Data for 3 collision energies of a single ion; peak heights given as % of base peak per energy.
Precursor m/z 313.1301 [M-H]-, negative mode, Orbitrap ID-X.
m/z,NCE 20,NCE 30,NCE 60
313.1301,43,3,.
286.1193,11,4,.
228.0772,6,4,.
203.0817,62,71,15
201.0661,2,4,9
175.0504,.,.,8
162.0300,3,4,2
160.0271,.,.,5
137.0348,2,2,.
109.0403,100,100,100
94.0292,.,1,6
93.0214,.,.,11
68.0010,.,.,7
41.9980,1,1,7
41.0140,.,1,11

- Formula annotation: C16H18N4O3
- Best-matching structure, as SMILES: O=C(c1cncc(O)c1)N1CCCCC1c1noc(C2CC2)n1
